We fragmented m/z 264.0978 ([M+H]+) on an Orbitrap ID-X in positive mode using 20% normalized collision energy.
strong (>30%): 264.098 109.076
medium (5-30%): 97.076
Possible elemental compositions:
C12H13N3O4 (-0.3 ppm), C9H17ClF3NO2 (+2.0 ppm), C7H14ClN7O2 (+2.9 ppm), C9H14FN3O5 (-4.7 ppm), C13H14FN3S (+4.9 ppm); 10 CHNOPSFCl formulas within 5 ppm
Formula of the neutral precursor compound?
C12H13N3O4
Top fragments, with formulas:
109.076 C6H9N2+, 97.076 C5H9N2+
Proposed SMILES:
Cc1c(CNC(=O)c2ccc(C(=O)O)o2)cnn1C
